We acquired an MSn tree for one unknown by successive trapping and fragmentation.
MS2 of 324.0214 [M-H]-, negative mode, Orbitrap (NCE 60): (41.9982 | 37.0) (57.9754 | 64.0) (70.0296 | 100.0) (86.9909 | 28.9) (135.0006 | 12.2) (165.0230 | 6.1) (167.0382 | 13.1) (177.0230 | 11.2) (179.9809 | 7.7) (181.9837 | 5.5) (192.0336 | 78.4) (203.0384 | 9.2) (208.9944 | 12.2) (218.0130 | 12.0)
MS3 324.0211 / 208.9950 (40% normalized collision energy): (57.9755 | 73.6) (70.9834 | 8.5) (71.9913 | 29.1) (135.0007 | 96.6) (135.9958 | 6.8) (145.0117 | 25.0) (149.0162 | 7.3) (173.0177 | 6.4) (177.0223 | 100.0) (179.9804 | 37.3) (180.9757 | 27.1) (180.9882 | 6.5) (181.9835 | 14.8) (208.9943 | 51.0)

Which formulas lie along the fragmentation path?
C13H11ClN3O3S-, minus C4H5NO3 gives C9H6ClN2S-
formula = C13H12ClN3O3S
smiles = CC(=NNC1=NC(=O)C(CC(=O)O)S1)c1ccc(Cl)cc1
